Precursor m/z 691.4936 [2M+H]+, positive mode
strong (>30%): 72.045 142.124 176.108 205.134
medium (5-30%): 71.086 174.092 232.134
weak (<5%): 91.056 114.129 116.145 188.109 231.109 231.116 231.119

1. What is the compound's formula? C20H31N3O2
2. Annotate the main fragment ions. 205.134 C12H17N2O+; 142.124 C8H16NO+; 72.045 C3H6NO+
3. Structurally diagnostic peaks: 91.056 = benzyl/tropylium
4. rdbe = 7
5. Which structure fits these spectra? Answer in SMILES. CCC(CC)N(CC)C(=O)NCC1CC(=O)N(C)C1c1ccccc1
6. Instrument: Bruker timsTOF Pro 2
7. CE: 60 eV
8. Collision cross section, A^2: 272.3
